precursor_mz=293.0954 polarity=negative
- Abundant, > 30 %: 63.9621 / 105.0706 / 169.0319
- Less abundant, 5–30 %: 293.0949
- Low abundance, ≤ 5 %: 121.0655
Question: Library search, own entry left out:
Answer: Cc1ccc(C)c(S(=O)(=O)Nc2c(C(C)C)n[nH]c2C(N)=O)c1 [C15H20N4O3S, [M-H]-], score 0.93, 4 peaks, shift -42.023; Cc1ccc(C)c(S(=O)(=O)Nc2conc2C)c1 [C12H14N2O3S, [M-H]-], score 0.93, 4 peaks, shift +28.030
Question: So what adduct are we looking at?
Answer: [M-H]-
Question: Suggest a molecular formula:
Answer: C14H18N2O3S
Question: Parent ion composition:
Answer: C14H17N2O3S-
Question: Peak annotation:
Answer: 169.0319 C8H9O2S-; 105.0706 C8H9-; 63.9621 O2S-
Question: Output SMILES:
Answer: Cc1ccc(S(=O)(=O)Nc2cc(C(C)C)on2)c(C)c1
Question: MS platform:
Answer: Orbitrap ID-X, MSn scans merged into one pseudo-MS2
Question: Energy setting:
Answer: NCE 20/30/40/60 merged
